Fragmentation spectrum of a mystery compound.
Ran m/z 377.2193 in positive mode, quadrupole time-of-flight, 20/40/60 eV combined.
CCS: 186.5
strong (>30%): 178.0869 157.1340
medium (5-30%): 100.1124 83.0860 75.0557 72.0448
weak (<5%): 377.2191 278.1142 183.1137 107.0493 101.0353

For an [M+H]+ ion, the uncharged species has mass 377.2193 - 1.0073 = 376.2120 Da.
Elemental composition C19H28N4O4 (+2.6 ppm, RDBE 8), picked from 44 formulas within 10 ppm.
Given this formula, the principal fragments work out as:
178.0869 C10H12NO2+, loss of C9H17N3O2
157.1340 C8H17N2O+, loss of C11H12N2O3
100.1124 C6H14N+, loss of C13H15N3O4
83.0860 C6H11+, loss of C13H18N4O4
72.0448 C3H6NO+, loss of C16H23N3O3
Structural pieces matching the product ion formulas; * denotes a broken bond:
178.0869 *Cc1ccc(OCC(=O)NC)cc1
157.1340 *NCC(=O)NC1CCCCC1
100.1124 *NC1CCCCC1
83.0860 *C1CCCCC1
Result: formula C19H28N4O4, SMILES CNC(=O)COc1ccc(CNC(=O)NCC(=O)NC2CCCCC2)cc1
